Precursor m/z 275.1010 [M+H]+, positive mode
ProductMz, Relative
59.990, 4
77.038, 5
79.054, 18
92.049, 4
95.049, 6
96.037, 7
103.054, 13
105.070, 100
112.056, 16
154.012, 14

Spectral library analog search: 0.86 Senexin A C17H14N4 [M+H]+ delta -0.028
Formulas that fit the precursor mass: C15H15FN2S (-1.0 ppm), C9H14F4N2O3 (-1.2 ppm), C8H15N6O3P (-2.2 ppm), C9H15ClN6O2 (-2.8 ppm), C10H18F3O3P (-3.1 ppm); 14 CHNOPSFCl formulas within 5 ppm
What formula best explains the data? C15H15FN2S
What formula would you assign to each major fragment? 154.012 C7H5FNS+, 112.056 C6H7FN+, 105.070 C8H9+, 103.054 C8H7+, 79.054 C6H7+
Notable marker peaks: 77.038 = phenyl
Notes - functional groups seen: aniline nitrogen; benzene ring; aryl fluoride
What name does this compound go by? N-(4-fluorophenyl)-N'-(1-phenylethyl)thiourea
Give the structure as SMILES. CC(NC(=S)Nc1ccc(F)cc1)c1ccccc1
Which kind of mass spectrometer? Orbitrap ID-X
Energy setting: 60% (normalized)
